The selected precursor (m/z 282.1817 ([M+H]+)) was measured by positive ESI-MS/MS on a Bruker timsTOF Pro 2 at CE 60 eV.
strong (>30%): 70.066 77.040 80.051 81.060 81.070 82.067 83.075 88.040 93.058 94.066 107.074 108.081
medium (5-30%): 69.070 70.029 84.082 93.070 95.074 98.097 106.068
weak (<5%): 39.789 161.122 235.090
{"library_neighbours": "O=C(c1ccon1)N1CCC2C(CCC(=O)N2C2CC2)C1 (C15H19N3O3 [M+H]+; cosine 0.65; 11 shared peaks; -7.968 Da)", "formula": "C14H23N3O3", "precursor_ion": "C14H24N3O3+", "rdbe": "5", "smiles": "CCc1noc(C)c1NC(=O)N1CCOC(C)(CC)C1"}
